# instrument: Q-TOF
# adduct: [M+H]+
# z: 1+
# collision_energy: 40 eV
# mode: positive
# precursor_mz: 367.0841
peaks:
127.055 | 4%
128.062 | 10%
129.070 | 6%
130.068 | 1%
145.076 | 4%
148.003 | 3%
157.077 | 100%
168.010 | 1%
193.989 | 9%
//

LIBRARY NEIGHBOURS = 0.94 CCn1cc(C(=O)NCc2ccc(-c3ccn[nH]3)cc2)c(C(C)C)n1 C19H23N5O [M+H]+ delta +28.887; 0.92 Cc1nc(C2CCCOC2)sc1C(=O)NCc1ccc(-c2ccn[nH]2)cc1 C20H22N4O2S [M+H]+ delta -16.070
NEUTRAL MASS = 366.0762
FORMULA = C16H13F3N4OS
FRAGMENTS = 193.989 C6H3F3NOS+; 148.003 C5H4F2NS+; 145.076 C9H9N2+
SMILES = Cc1nc(C(F)(F)F)sc1C(=O)NCc1ccc(-c2ccn[nH]2)cc1
NAME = 4-methyl-N-{[4-(1H-pyrazol-5-yl)phenyl]methyl}-2-(trifluoromethyl)-1,3-thiazole-5-carboxamide
